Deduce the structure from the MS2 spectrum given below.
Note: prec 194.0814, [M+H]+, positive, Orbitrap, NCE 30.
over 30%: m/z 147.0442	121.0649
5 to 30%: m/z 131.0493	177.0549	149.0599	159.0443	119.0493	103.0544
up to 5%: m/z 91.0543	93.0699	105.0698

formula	C10H11NO3
smiles	NC1(C(=O)O)CCOc2ccccc21
